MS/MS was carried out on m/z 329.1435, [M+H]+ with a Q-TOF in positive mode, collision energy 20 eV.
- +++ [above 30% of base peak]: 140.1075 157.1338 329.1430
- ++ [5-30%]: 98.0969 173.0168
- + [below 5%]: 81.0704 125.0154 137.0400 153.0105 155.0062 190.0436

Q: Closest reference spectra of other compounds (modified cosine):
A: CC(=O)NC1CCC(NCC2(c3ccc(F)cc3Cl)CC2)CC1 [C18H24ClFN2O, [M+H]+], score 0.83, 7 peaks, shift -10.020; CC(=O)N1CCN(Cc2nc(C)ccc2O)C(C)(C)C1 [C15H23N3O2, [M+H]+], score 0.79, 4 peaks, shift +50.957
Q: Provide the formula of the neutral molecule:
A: C16H22ClFN2O2
Q: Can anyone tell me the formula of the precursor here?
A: C16H23ClFN2O2+
Q: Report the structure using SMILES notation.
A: c1(Cl)ccc(C(CO)NC2CCC(NC(C)=O)CC2)cc1F
